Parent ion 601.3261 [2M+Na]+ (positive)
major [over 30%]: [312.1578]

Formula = C17H23NO3
Precursor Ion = C34H46N2NaO6+
Instrument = Bruker timsTOF Pro 2
Collision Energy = stepped 20/40/60 eV
Ccs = 249.3
